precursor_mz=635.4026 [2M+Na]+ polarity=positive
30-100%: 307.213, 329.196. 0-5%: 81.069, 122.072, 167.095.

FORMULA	C16H26N4O2
FRAGMENTS	329.196 C16H26N4NaO2+
SMILES	n1c(C)cc(C(=O)NC(CCO)C2CCCCC2)nc1NC
INSTRUMENT	Bruker timsTOF Pro 2
COLLISION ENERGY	stepped 20/40/60 eV
CCS	261.6
